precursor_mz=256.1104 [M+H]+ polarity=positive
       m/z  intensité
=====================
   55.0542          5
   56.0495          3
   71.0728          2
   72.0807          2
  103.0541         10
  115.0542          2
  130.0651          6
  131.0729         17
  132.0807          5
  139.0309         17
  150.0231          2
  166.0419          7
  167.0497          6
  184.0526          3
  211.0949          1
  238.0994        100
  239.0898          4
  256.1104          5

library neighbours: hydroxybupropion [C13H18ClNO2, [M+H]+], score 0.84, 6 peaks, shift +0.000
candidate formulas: C8H15F2N3O4 (+0.2 ppm), C13H18ClNO2 (+2.0 ppm), C11H17N3O2S (-4.0 ppm), C11H14FN3O3 (+4.7 ppm); 8 CHNOPSFCl formulas within 5 ppm
formula: C13H18ClNO2
class: Organoheterocyclic compounds / Oxazinanes
name: Radafaxine
smiles: CC1NC(C)(C)COC1(O)c1cccc(Cl)c1
instrument: Orbitrap ID-X
collision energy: stepped or merged NCE 15/20/60
